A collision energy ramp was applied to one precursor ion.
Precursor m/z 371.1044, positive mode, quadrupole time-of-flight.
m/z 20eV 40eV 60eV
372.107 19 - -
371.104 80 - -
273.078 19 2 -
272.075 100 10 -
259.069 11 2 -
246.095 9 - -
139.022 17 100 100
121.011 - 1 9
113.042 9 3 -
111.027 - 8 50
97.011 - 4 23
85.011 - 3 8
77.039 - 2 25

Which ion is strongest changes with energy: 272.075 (C15H14NO2S+) at the low end, 139.022 (C7H7OS+) at the high end.
Adduct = [M+H]+
Formula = C17H17F3N2O2S
Smiles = CCc1ccsc1C(=O)Nc1cc(C(=O)NCC(F)(F)F)ccc1C
